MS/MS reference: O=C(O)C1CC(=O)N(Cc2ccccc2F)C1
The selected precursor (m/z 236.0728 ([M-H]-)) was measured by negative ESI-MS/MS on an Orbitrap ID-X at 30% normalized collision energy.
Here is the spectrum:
≤ 5 %: 117.022	105.022 [C6H3NO-]	116.014	136.020 | 5–30 %: 150.035	206.061 [C11H9FNO2-]	122.041 [C7H5FN-]	99.008 [C4H3O3-]	41.998 [CNO-] | > 30 %: 192.082 [C11H11FNO-]	236.072 [C12H11FNO3-]	120.025 [C7H3FN-]
